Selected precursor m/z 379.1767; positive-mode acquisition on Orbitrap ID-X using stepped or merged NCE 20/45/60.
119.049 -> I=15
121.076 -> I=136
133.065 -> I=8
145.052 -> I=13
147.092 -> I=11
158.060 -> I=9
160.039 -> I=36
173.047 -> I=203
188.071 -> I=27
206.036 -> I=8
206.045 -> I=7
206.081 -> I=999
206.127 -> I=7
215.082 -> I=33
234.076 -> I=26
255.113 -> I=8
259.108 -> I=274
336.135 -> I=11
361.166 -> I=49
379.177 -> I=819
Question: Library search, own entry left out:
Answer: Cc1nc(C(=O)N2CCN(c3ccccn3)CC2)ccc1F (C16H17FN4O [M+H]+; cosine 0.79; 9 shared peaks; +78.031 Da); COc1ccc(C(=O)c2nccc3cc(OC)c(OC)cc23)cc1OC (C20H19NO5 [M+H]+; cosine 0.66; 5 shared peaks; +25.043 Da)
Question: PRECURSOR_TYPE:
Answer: [M+H]+
Question: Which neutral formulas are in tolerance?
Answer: C20H30Cl2F2 (+0.4 ppm), C21H22N4O3 (+0.6 ppm), C11H28F2N6O2S2 (+2.9 ppm), C11H29ClFN6O3P (-4.5 ppm); 45 CHNOPSFCl formulas within 5 ppm
Question: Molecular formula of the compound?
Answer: C21H22N4O3
Question: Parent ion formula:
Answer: C21H23N4O3+
Question: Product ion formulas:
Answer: 361.166 C21H21N4O2+, 259.108 C14H15N2O3+, 215.082 C12H11N2O2+, 173.047 C10H7NO2+, 121.076 C7H9N2+
Question: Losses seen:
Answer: H2O (water) to 361.166
Question: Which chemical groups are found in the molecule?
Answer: amide; methoxy; benzene ring; pyridine; piperazine
Question: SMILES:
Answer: COc1ccc2nc(C(=O)N3CCN(c4ccccn4)CC3)cc(OC)c2c1
